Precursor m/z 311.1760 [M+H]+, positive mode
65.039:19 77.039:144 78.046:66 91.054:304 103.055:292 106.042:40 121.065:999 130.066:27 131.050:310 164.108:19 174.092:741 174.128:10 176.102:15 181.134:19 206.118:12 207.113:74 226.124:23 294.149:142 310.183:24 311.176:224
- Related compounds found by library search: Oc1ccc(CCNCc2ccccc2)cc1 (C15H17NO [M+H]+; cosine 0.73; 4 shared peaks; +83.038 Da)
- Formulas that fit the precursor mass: C12H22N8S (-0.3 ppm), C10H24FN6O2P (+1.6 ppm), C19H22N2O2 (+1.9 ppm), C15H28ClFO3 (-7.7 ppm); 26 CHNOPSFCl formulas within 10 ppm
- Empirical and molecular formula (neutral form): C19H22N2O2
- Structural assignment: c1c(CN2CCNC(=O)CC2c2ccccc2)cccc1OC
- Substance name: 1-[(3-methoxyphenyl)methyl]-7-phenyl-1,4-diazepan-5-one
- Instrument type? Bruker timsTOF Pro 2
- Collision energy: 20/40/60 eV combined
- Collision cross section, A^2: 176.2
